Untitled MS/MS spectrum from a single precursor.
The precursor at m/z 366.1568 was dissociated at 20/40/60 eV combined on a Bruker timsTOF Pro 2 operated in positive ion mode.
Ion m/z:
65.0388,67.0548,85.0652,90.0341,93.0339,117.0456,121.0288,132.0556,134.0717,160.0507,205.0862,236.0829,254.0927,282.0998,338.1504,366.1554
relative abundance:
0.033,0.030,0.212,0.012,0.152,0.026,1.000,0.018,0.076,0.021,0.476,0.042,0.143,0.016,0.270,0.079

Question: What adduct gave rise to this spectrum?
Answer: [M+H]+
Question: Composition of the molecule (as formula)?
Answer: C19H19N5O3
Question: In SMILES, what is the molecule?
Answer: O=C(Nc1cccc(-n2cnnn2)c1)c1ccc(OCC2CCCO2)cc1
